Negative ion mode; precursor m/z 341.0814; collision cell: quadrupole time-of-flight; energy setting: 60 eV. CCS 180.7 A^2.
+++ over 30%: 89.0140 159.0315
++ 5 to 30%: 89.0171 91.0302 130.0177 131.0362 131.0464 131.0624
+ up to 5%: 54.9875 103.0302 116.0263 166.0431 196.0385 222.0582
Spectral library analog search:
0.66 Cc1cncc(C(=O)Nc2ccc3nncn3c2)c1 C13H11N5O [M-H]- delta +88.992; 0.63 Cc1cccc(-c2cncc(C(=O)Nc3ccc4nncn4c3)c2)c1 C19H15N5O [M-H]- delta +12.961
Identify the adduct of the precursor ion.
[M-H]-
Which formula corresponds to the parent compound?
C17H15ClN4O2
Functional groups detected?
amide, benzene ring, pyridine, aryl chloride
Putative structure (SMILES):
c1c(NC(=O)c2c(Cl)cccc2OCC2CC2)ccc2nncn12
